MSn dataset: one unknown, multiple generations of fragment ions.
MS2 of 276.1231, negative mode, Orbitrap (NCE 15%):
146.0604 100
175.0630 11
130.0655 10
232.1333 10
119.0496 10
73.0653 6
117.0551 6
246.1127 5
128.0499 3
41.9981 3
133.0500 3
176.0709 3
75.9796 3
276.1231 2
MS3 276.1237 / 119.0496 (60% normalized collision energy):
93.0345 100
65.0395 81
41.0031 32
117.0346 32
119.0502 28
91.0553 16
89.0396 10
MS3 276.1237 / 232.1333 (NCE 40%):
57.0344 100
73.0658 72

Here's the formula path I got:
C15H18NO4-, minus C7H11NO3 gives C8H7O-
C15H18NO4-, minus CO2 gives C14H18NO2-
Ionization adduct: [M-H]-
Molecular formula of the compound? C15H19NO4
Give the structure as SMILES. CC(C)(C)OC(=O)N1CCc2ccccc2C1C(=O)O
